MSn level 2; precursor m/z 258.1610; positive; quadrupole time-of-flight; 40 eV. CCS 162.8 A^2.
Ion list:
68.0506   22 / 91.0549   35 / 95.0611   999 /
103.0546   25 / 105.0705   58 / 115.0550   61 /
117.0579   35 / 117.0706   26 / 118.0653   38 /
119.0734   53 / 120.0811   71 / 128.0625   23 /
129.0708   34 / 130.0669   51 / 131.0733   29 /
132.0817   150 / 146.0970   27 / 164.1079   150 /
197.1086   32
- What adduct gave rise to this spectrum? [M+H]+
- Molecular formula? C15H19N3O
- Which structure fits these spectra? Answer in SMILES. Cc1c[nH]nc1CN1CCOC(c2ccccc2)C1
